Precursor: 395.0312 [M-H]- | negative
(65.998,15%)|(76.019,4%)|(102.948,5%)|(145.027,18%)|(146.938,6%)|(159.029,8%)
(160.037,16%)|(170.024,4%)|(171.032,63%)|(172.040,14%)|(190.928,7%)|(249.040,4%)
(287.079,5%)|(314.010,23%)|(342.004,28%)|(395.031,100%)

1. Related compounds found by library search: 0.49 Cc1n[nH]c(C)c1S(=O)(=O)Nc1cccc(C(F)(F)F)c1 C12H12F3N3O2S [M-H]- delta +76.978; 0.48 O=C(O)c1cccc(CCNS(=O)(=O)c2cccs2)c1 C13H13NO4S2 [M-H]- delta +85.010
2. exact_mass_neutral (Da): 396.0392
3. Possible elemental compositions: C14H10ClFN6O5 (-0.1 ppm), C20H8ClF3N4 (-1.2 ppm), C14H16Cl2F2N4OS (-1.3 ppm), C17H11F3N2O4S (-1.7 ppm); 118 CHNOPSFCl formulas within 5 ppm
4. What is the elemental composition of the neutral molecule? C17H11F3N2O4S
5. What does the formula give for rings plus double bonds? 12
6. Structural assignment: O=S(=O)(Nc1cccc(C(F)(F)F)c1)c1ccc2c(c1)-c1oncc1CO2
7. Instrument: Orbitrap ID-X
8. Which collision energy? NCE 20/45/60 merged
